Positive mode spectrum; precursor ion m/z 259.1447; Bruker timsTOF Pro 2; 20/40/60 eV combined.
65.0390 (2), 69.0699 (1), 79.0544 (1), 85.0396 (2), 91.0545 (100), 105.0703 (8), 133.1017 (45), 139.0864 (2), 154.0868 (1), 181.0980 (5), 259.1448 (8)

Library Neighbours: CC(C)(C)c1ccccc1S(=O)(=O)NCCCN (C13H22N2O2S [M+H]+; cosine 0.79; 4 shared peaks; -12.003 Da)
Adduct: [M+H]+
Candidate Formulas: C15H18N2O2 (+2.3 ppm), C14H23ClO2 (-4.8 ppm), C10H19ClN6 (+5.6 ppm), C10H18F4N2O (+7.4 ppm); 13 CHNOPSFCl formulas within 10 ppm
Formula: C15H18N2O2
Precursor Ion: C15H19N2O2+
Smiles: CC(C)C(CC(=O)Nc1cnoc1)c1ccccc1
